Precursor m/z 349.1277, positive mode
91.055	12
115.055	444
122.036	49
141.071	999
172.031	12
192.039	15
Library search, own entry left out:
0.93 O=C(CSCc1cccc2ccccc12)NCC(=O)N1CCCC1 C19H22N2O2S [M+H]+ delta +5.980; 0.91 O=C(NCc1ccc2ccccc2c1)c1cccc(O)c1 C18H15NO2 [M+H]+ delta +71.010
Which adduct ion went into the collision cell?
[M+H]+
Candidate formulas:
C12H21FN6OS2 (+0.6 ppm), C16H22F2O4S (-0.8 ppm), C17H15F3N4O (+1.8 ppm), C16H20ClF3N2O (-3.5 ppm), C9H25N4O6PS (-8.1 ppm); 89 CHNOPSFCl formulas within 10 ppm
Neutral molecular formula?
C17H15F3N4O
What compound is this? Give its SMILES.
O=C(NCc1ccc2ccccc2c1)Nc1cnn(CC(F)(F)F)c1
MS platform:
Bruker timsTOF Pro 2
Collision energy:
60 eV
Collision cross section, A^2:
181.3
